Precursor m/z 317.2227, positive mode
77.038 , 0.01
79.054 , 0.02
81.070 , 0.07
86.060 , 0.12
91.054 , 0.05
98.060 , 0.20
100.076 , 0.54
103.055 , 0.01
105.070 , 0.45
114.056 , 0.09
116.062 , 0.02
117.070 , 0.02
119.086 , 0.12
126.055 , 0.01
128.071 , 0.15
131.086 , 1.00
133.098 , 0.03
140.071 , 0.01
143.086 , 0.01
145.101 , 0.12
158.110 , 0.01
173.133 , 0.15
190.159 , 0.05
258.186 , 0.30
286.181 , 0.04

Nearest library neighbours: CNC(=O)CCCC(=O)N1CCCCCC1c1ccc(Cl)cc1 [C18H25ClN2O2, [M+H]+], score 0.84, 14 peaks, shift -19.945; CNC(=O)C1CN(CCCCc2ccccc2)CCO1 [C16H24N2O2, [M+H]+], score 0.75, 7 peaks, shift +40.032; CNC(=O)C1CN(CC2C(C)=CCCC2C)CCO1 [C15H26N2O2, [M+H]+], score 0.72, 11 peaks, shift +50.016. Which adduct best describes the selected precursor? [M+H]+. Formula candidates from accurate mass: C19H28N2O2 (+1.1 ppm), C16H29FN2O3 (-2.5 ppm), C18H33ClO2 (-4.7 ppm), C14H28F4N2O (+5.2 ppm), C15H24N8 (+9.6 ppm); 12 CHNOPSFCl formulas within 10 ppm. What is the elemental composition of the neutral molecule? C19H28N2O2. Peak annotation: 258.186 C17H24NO+; 131.086 C10H11+; 105.070 C8H9+; 100.076 C5H10NO+; 98.060 C5H8NO+. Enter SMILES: CCC1C(c2ccc(C)cc2)CCN1C(=O)CCCC(=O)NC. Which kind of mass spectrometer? Bruker timsTOF Pro 2. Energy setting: 40 eV. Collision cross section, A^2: 182.5.
